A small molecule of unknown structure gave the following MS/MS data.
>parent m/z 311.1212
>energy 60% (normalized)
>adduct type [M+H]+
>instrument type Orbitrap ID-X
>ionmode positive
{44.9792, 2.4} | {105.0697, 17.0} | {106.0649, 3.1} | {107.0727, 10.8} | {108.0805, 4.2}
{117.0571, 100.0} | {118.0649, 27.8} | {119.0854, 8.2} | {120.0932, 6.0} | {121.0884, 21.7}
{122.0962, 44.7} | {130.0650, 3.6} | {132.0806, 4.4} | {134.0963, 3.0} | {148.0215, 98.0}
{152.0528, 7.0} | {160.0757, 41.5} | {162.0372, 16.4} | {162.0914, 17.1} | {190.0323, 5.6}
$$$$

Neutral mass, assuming [M+H]+: 311.1212 - 1.0073 = 310.1139 Da.
21 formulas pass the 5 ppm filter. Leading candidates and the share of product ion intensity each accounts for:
C18H18N2OS -0.2 ppm, 100%
C10H14N8O4 +0.4 ppm, 94%
C15H19FN2O2S -3.9 ppm, 100%
C11H15FN8S +4.8 ppm, 85%
Candidate C18H18N2OS preferred (-0.2 ppm, RDBE 11); candidates such as C15H19FN2O2S achieve the same coverage only with more heteroatom kinds.
Observed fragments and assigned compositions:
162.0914 C10H12NO+, loss of C8H7NS
162.0372 C9H8NS+, loss of C9H11NO
160.0757 C10H10NO+, loss of C8H9NS
148.0215 C8H6NS+, loss of C10H13NO
122.0962 C8H12N+, loss of C10H7NOS
121.0884 C8H11N+, loss of C10H8NOS
118.0649 C8H8N+, loss of C10H11NOS
117.0571 C8H7N+, loss of C10H12NOS
105.0697 C8H9+, loss of C10H10N2OS
Cleavage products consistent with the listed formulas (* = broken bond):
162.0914 *CC(=O)Nc1cc(C)cc(C)c1
162.0372 *CSc1c[nH]c2ccccc12
160.0757 *CC(=O)Nc1cc(C)cc(C)c1
148.0215 *Sc1c[nH]c2ccccc12
Confirmed: Cc1cc(C)cc(NC(=O)CSc2c[nH]c3ccccc23)c1 (C18H18N2OS).
